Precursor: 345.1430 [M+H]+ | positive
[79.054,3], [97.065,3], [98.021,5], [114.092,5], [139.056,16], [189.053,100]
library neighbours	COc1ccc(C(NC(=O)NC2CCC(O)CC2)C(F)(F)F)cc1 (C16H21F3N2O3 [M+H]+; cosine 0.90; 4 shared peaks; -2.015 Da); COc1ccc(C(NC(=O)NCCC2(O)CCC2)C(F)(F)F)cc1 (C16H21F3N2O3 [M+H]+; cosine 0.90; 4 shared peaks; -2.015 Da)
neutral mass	344.1348
formula	C16H19F3N2O3
fragments	189.053 C9H8F3O+, 114.092 C6H12NO+, 98.021 C2H3F3N+, 79.054 C6H7+
groups	methoxy; urea; benzene ring; trifluoromethyl
smiles	COc1ccc(C(NC(=O)NC2CC3CCC2O3)C(F)(F)F)cc1
name	3-{7-oxabicyclo[2.2.1]heptan-2-yl}-1-[2,2,2-trifluoro-1-(4-methoxyphenyl)ethyl]urea
instrument	Bruker timsTOF Pro 2
collision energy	40 eV
ccs	175.7
